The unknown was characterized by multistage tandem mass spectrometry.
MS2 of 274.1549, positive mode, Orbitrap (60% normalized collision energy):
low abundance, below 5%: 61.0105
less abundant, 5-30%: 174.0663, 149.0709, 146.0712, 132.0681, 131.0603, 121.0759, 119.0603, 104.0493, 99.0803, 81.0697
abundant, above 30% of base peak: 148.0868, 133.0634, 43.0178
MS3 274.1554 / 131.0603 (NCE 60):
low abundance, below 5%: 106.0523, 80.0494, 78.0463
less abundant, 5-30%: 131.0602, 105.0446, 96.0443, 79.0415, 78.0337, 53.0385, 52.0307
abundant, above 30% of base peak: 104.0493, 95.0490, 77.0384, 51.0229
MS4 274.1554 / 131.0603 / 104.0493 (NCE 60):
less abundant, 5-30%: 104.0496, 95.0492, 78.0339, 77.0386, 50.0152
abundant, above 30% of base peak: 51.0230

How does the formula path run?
C15H20N3O2+, minus C7H13NO2 gives C8H7N2+, minus CHN gives C7H6N+
adduct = [M+H]+
formula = C15H19N3O2
smiles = c12cn[nH]c1cc(NC(=O)C1OC(C)CC1C)cc2C
